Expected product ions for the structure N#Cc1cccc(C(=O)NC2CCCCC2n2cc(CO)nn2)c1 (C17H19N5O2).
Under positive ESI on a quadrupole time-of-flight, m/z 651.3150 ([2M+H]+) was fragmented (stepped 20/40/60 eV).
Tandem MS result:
peakList:
  326.1613: 100.0  # C17H20N5O2+
  280.1439: 16.9
  252.1501: 10.5
  227.1180: 28.3  # C14H15N2O+
  147.0566: 2.7  # C8H7N2O+
  134.0969: 15.0  # C9H12N+
  130.0294: 25.6  # C8H4NO+
  81.0707: 3.5  # C6H9+
CCS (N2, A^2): 236.0
